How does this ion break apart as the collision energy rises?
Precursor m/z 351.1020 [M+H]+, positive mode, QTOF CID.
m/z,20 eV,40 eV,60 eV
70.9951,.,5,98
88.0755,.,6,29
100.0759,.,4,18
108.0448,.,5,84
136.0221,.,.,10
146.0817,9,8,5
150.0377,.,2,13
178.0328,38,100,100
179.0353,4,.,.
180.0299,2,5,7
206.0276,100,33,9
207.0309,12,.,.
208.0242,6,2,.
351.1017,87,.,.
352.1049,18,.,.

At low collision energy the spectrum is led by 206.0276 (C10H8NO2S+); at high energy, 178.0328 (C9H8NOS+) takes over.
What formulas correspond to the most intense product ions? 206.0276 C10H8NO2S+; 178.0328 C9H8NOS+; 150.0377 C8H8NS+; 136.0221 C7H6NS+; 108.0448 C6H6NO+; 100.0759 C5H10NO+; 88.0755 C4H10NO+
Formula: C16H18N2O5S
Which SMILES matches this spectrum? N1(C(=O)COC(=O)Cc2csc(-c3ccc(C)o3)n2)CCOCC1
